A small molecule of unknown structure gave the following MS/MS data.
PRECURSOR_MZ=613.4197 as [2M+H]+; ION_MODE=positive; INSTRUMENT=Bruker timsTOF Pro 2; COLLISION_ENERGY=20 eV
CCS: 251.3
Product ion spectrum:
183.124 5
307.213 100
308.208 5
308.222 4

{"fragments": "307.213 C16H27N4O2+; 183.124 C8H15N4O+", "formula": "C16H26N4O2", "groups": "amide; tertiary amine; piperazine", "smiles": "Cc1nnc(CN2CCN(C(=O)CCC3CCCC3)CC2)o1"}
